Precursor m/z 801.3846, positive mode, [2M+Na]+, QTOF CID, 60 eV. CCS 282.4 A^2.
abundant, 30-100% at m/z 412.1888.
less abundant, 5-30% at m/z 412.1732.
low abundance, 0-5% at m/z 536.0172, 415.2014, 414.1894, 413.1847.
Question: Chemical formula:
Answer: C25H27NO3
